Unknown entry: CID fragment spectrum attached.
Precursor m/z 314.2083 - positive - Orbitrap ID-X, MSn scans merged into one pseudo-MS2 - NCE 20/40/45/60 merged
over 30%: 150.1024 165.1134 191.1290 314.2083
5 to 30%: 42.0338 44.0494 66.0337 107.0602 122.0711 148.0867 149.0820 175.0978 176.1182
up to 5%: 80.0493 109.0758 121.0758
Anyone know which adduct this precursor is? [M+H]+. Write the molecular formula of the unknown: C16H23N7. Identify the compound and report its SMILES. Cc1cc(N2CCN(c3ccc(N(C)C)nn3)CC2)nc(C)n1.
